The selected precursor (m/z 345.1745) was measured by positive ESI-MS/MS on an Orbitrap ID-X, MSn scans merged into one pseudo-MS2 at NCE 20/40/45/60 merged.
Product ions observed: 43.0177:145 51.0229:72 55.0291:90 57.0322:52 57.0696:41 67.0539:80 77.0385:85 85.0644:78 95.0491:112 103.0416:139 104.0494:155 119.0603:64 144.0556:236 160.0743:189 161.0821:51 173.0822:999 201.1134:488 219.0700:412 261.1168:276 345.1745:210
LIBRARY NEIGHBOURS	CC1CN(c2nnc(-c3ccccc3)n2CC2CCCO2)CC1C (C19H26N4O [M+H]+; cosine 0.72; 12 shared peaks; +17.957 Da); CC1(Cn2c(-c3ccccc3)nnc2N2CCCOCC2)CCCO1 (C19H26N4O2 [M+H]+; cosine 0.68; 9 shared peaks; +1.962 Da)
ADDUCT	[M+H]+
FORMULA	C18H24N4OS
FRAGMENTS	219.0700 C10H11N4S+, 201.1134 C11H13N4+, 173.0822 C9H9N4+
DIAGNOSTIC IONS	77.0385 = phenyl
SMILES	CC1CN(c2nnc(-c3ccccc3)n2CC2CCCO2)CCS1
